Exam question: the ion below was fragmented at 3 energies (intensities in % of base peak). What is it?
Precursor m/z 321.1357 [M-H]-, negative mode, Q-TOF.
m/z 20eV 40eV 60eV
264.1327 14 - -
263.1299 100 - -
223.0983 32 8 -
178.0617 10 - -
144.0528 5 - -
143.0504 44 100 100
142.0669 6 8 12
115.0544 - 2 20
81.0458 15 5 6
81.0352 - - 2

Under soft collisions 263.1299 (C16H15N4-) leads; under hard collisions 143.0504 (C10H7O-) leads.
1. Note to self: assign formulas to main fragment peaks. 263.1299 C16H15N4-; 143.0504 C10H7O-; 115.0544 C9H7-
2. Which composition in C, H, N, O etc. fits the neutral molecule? C18H18N4O2
3. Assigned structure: O=C(COc1ccc2ccccc2c1)NCc1nncn1C1CC1
